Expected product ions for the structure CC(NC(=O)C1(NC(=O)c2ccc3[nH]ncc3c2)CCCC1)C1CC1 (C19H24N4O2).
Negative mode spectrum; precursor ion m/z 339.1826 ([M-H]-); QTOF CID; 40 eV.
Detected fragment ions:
|peak_mz|rel_int [%]|
|---:|---:|
|117.0458|60|
|142.0414|100|
|160.0517|72|
|195.1507|23|
|210.1044|8|
|321.1724|19|
|339.1842|66|
CCS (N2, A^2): 193.1
